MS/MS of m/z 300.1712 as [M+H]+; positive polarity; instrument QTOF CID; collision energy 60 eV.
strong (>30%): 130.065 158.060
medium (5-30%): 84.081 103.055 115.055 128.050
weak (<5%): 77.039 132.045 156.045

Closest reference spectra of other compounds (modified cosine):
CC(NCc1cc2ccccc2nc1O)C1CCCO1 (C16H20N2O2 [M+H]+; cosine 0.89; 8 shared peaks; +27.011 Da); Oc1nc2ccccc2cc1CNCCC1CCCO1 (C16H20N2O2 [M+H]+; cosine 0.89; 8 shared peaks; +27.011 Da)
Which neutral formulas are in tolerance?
C9H23ClFN7O (+0.9 ppm), C12H24F3N3S (-1.3 ppm), C17H21N3O2 (+1.8 ppm); 23 CHNOPSFCl formulas within 10 ppm
Provide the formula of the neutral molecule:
C17H21N3O2
Fragmentation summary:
158.060 C10H8NO+; 130.065 C9H8N+; 84.081 C5H10N+
Diagnostic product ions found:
84.081 = tetrahydropyridinium (piperidine type); 77.039 = phenyl
Which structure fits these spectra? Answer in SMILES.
CNC1CCCN(C(=O)Cc2cc3ccccc3[nH]c2=O)C1
